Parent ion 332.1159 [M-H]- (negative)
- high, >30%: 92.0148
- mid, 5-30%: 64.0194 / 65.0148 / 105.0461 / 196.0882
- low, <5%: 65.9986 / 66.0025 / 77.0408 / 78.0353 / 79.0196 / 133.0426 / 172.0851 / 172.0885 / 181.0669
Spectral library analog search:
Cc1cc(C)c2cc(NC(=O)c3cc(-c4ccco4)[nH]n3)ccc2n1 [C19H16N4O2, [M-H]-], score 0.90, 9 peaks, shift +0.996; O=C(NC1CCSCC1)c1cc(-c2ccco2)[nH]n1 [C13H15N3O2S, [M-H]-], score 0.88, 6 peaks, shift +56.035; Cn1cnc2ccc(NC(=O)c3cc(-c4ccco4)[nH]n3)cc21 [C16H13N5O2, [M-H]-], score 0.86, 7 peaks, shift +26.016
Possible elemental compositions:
C11H20F4N3O2P (+0.8 ppm), C18H15N5O2 (+1.8 ppm), C14H23NO6S (-4.3 ppm), C13H16ClN9 (+4.4 ppm); 57 CHNOPSFCl formulas within 10 ppm
Neutral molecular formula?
C18H15N5O2
Major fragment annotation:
105.0461 C6H5N2-; 65.0148 C3HN2-; 64.0194 C4H2N-
Output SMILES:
c1(-c2cccc(NC(=O)c3cc(-c4ccco4)[nH]n3)c2)ccnn1C
Instrument:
Bruker timsTOF Pro 2
Which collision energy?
60 eV
Collision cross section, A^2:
187.5
